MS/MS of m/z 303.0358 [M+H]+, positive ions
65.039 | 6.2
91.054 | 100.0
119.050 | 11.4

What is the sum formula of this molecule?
C15H11ClN2OS
Label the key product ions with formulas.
119.050 C8H7O+; 91.054 C7H7+
Functional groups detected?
amide; benzene ring; thiazole; aryl chloride
What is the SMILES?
Cc1ccccc1C(=O)Nc1nc2ccc(Cl)cc2s1
Identify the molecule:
N-(6-chloro-1,3-benzothiazol-2-yl)-2-methylbenzamide
Instrument:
Bruker timsTOF Pro 2
CE:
60 eV
CCS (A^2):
168.5
